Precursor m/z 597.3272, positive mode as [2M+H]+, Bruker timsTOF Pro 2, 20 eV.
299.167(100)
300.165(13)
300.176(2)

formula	C14H20F2N4O
precursor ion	C28H41F4N8O2+
